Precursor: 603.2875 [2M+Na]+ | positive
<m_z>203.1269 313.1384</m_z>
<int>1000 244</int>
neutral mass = 290.1491
formula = C13H18N6O2
name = 4-ethyl-3-(1H-imidazol-2-yl)-N-(1,2-oxazol-3-yl)piperazine-1-carboxamide
smiles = CCN1CCN(C(=O)Nc2ccon2)CC1c1ncc[nH]1
instrument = Bruker timsTOF Pro 2
collision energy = 40 eV
ccs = 250.8
